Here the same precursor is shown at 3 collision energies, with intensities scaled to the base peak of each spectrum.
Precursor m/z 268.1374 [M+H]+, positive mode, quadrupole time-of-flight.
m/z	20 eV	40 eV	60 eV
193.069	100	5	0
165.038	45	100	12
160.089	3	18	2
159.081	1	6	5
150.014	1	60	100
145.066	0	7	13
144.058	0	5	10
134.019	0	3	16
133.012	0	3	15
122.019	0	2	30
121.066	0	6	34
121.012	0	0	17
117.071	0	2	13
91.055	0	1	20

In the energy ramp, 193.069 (C11H13OS+) starts as the base peak and 150.014 (C8H6OS+) ends as it.
Annotated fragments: 193.069 C11H13OS+; 165.038 C9H9OS+; 160.089 C11H12O+; 150.014 C8H6OS+; 145.066 C10H9O+; 134.019 C8H6S+; 133.012 C8H5S+; 122.019 C7H6S+. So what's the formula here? C14H21NO2S. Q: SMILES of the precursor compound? COc1ccc2c(c1)C(NCC(C)O)CCCS2.
